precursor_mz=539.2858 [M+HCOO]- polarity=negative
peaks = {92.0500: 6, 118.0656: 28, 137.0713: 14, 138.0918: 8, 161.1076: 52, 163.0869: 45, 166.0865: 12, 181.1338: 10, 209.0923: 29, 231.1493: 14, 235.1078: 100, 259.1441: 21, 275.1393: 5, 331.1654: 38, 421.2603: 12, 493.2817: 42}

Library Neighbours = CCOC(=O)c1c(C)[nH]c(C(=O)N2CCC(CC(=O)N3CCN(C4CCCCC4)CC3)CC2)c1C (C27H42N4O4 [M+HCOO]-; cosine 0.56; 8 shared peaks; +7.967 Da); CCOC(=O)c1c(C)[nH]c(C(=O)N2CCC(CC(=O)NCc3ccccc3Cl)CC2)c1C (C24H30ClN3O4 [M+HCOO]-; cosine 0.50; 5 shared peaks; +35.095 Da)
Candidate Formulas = C23H47ClN4OS2 (-0.8 ppm), C26H45F3OS2 (+2.4 ppm), C28H38N4O4 (-3.5 ppm); 67 CHNOPSFCl formulas within 5 ppm
Formula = C28H38N4O4
Fragments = 493.2817 C28H37N4O4-, 331.1654 C18H23N2O4-, 235.1078 C12H15N2O3-, 163.0869 C9H11N2O-, 161.1076 C10H13N2-
Groups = ester, amide, aniline nitrogen, benzene ring, piperidine, piperazine
Smiles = CCOC(=O)c1c(C)[nH]c(C(=O)N2CCC(C(C)C(=O)N3CCN(c4ccccc4)CC3)CC2)c1C
Instrument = Orbitrap ID-X
Collision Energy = 60% (normalized)
